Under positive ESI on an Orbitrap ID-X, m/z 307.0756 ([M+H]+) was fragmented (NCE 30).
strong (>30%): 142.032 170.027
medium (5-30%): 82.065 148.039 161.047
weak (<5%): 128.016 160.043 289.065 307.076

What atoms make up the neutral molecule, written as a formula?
C14H14N2O4S
Which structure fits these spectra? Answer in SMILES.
Cc1nc(SCC(=O)Nc2ccc3c(c2)OCO3)oc1C
What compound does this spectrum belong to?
N-(1,3-benzodioxol-5-yl)-2-[(4,5-dimethyl-1,3-oxazol-2-yl)sulfanyl]acetamide
